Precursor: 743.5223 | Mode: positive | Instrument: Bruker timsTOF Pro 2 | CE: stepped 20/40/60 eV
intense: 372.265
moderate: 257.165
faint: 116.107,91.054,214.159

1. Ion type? [2M+H]+
2. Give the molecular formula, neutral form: C22H33N3O2
3. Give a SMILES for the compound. CN(C(=O)NC1CCC2CN(Cc3ccccc3)CC2C1)C1CCOCC1
4. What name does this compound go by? rac-3-[(3aR,7aS)-2-benzyl-octahydro-1H-isoindol-5-yl]-1-methyl-1-(oxan-4-yl)urea
